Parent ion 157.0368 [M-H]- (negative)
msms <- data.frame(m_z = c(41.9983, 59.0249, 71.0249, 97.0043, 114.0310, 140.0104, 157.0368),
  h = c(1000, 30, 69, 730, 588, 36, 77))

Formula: C4H6N4O3
Neutral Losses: CHNO (isocyanic acid) to 114.0310
Class: Azoles / Imidazoles
Np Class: Alkaloids > Pseudoalkaloids
Name: allantoin
Smiles: NC(=O)NC1NC(=O)NC1=O
Reported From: Aristolochia mollissima, Aristolochia kaempferi and others
Instrument: Orbitrap ID-X
Collision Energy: NCE 20%
